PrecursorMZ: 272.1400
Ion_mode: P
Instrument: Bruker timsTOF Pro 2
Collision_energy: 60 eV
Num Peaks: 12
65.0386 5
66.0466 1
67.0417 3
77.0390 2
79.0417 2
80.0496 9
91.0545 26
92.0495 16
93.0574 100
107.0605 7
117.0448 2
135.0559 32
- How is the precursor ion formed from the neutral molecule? [M+H]+
- Monoisotopic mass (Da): 271.1321
- Deduce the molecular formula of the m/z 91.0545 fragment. C7H7+
- From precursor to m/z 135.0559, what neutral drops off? C8H11NO
- Chemical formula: C15H17N3O2
- RDB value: 9
- SMILES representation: n1cccc(CNC(=O)NCc2ccccc2OC)c1
- Any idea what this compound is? 3-[(2-methoxyphenyl)methyl]-1-[(pyridin-3-yl)methyl]urea
